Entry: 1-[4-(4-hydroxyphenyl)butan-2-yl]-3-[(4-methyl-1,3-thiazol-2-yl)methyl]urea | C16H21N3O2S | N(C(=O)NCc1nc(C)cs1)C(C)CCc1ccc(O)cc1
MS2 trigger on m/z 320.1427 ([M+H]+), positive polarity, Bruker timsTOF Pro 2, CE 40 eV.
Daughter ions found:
>30%: 112.022 [C5H6NS+] | 5-30%: 107.050 [C7H7O+] / 129.049 [C5H9N2S+] | <5%: 155.028 [C6H7N2OS+]
